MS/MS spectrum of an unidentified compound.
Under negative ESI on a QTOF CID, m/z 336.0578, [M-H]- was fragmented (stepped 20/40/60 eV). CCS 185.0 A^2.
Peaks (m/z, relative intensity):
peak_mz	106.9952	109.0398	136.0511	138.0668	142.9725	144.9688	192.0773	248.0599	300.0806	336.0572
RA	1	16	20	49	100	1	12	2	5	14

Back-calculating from [M-H]-, 336.0578 + 1.0073 yields a neutral mass of 337.0651 Da.
Elemental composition C15H16ClN3O2S (-0.3 ppm, RDBE 9), picked from 96 formulas within 10 ppm.
Diagnostic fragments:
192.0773 C9H10N3O2-, loss of C6H5ClS
142.9725 C6H4ClS-, loss of C9H11N3O2
138.0668 C6H8N3O-, loss of C9H7ClOS
136.0511 C6H6N3O-, loss of C9H9ClOS
109.0398 C5H5N2O-, loss of C10H10ClNOS
Fragment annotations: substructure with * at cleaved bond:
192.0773 *C(C)C(=O)NCc1nc(C)cc(=O)[nH]1
142.9725 *Sc1ccccc1Cl
138.0668 *NCc1nc(C)cc(=O)[nH]1
136.0511 *NCc1nc(C)cc(=O)[nH]1
Identified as c1(CNC(=O)C(C)Sc2ccccc2Cl)nc(C)cc(=O)[nH]1 (molecular formula C15H16ClN3O2S).
